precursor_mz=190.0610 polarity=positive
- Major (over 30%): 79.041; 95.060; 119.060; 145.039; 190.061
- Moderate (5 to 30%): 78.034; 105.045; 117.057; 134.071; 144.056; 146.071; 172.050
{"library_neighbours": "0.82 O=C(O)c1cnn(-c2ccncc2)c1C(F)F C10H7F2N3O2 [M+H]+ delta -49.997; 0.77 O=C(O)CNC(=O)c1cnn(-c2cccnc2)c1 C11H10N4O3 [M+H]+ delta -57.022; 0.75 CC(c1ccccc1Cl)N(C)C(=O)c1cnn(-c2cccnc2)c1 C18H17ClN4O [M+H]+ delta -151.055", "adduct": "[M+H]+", "candidate_formulas": "C9H7N3O2 (-0.5 ppm), C6H11ClF3N (+2.7 ppm)", "formula": "C9H7N3O2", "neutral_losses": "H2O (water) to 172.050; CO2 (carbon dioxide) to 146.071; CH2O2 (formic acid (or H2O + CO)) to 144.056", "groups": "carboxylic acid, pyridine, pyrazole", "smiles": "O=C(O)c1cnn(-c2ccncc2)c1", "instrument": "Orbitrap ID-X", "collision_energy": "NCE 45%"}
